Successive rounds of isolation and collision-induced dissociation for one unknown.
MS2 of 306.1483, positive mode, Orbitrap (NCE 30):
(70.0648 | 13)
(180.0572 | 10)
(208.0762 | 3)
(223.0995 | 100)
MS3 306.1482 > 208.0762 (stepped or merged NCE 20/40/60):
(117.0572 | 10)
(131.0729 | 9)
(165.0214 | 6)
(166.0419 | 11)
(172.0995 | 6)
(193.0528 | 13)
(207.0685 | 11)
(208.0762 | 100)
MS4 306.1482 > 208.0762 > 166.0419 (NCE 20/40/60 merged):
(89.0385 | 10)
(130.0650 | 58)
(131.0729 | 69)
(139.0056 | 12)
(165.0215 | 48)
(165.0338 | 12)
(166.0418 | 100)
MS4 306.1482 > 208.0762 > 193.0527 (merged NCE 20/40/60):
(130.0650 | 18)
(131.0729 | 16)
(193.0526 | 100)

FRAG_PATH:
C15H21ClN5+ -(C4H8N3)-> C11H13ClN2+ -(C2H4N)-> C9H9ClN+
C15H21ClN5+ -(C4H8N3)-> C11H13ClN2+ -(CH3)-> C10H10ClN2+
Q: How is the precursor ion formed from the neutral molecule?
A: [M+H]+
Q: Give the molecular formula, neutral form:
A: C15H20ClN5
Q: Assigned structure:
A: Cc1ccc(Cl)cc1N1CCN(Cc2nncn2C)CC1
